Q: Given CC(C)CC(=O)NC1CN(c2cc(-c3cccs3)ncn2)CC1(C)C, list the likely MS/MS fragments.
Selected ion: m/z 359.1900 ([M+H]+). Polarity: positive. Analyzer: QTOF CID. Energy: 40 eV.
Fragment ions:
359.191:80[C19H27N4OS+] 276.130:8 275.133:27[C14H19N4S+] 260.103:6 258.107:100[C14H16N3S+] 243.083:9 232.091:2[C12H14N3S+] 228.060:5[C12H10N3S+] 219.071:7[C10H11N4S+] 190.044:20[C9H8N3S+] 178.044:7[C8H8N3S+]
CCS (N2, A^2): 193.5
